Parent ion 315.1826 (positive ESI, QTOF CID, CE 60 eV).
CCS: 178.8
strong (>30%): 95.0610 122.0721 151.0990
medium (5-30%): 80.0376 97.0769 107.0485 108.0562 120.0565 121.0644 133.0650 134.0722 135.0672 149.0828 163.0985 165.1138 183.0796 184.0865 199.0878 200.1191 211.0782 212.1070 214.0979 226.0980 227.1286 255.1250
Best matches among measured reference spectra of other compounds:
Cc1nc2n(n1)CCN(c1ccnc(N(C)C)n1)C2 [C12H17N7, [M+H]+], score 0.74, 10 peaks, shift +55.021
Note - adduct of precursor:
[M+H]+
Formula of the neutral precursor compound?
C17H22N4O2
Main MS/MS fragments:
226.0980 C13H12N3O+; 151.0990 C7H11N4+; 122.0721 C6H8N3+; 121.0644 C8H9O+; 107.0485 C7H7O+
Please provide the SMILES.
COc1cccc(C2CN(c3ccnc(N(C)C)n3)CCO2)c1
